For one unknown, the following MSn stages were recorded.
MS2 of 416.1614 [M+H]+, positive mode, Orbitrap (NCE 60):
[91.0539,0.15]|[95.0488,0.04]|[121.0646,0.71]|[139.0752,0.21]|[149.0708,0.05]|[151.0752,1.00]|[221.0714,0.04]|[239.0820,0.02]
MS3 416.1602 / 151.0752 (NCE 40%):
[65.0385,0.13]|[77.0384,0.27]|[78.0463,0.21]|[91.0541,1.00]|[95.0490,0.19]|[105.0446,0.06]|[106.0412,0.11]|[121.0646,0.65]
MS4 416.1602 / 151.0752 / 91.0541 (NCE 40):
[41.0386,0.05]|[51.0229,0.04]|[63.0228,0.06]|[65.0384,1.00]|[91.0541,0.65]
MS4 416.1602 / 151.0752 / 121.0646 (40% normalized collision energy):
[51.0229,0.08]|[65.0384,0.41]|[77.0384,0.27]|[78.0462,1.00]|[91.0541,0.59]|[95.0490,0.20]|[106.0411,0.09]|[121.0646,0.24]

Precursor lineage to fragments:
C24H22N3O4+, minus C15H11N3O2 gives C9H11O2+, minus C2H4O2 gives C7H7+
C24H22N3O4+, minus C15H11N3O2 gives C9H11O2+, minus CH2O gives C8H9O+
What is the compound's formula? C24H21N3O4
Structure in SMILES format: COc1ccc(CNC(=O)c2nn(-c3ccccc3)c3ccccc3c2=O)c(OC)c1
